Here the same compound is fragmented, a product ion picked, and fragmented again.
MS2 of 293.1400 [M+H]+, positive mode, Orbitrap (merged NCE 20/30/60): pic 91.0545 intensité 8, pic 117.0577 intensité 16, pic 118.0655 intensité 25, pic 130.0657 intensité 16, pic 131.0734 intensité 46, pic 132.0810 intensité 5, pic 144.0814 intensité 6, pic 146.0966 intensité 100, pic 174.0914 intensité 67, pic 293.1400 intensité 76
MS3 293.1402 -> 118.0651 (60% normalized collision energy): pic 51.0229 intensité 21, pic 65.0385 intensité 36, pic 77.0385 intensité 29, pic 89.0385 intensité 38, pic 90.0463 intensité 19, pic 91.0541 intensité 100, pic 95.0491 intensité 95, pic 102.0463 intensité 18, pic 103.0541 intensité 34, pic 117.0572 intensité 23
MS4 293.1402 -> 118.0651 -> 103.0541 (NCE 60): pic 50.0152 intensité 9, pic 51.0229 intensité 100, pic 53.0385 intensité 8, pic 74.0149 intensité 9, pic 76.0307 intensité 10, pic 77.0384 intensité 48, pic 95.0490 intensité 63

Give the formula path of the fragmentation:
C17H17N4O+ -(C9H9N3O)-> C8H8N+ -(HN)-> C8H7+
1. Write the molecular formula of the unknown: C17H16N4O
2. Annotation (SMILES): CC1Cc2ccccc2N1C(=O)Cn1nnc2ccccc21
3. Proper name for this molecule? 2-(1H-benzotriazol-1-yl)-1-(2-methyl-2,3-dihydro-1H-indol-1-yl)ethanone
